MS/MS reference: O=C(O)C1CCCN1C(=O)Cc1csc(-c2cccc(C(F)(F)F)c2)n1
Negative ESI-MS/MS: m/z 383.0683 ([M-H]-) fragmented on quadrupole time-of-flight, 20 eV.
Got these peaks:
peak_mz,Rel. Int.
114.057,100
268.005,5
339.078,7
383.068,71
Ion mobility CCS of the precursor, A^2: 192.7
